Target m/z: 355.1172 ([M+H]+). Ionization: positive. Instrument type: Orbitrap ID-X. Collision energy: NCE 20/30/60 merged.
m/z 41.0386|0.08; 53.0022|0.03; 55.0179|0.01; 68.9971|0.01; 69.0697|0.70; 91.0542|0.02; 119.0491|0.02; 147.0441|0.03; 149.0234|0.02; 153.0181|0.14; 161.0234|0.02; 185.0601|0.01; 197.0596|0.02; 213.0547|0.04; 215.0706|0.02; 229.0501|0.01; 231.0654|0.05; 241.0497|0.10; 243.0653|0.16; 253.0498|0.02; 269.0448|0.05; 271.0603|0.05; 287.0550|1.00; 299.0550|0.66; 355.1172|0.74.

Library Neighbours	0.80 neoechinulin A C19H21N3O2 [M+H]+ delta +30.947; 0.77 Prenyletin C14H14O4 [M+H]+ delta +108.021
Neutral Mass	354.1103
Formula	C20H18O6
Fragments	299.0550 C16H11O6+, 287.0550 C15H11O6+, 271.0603 C15H11O5+, 243.0653 C14H11O4+, 241.0497 C14H9O4+, 153.0181 C7H5O4+, 69.0697 C5H9+, 41.0386 C3H5+
Diagnostic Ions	153.0181 = flavonoid A-ring RDA ion (1,3A+), 69.0697 = prenyl cation
Class	Phenylpropanoids and polyketides / Isoflavonoids
Np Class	Shikimates and Phenylpropanoids; Isoflavonoids; Isoflavones
Name	Glycyrrhisoflavone
Smiles	CC(C)=CCc1cc(-c2coc3cc(O)cc(O)c3c2=O)cc(O)c1O
Reported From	Glycyrrhiza uralensis, Glycyrrhiza inflata
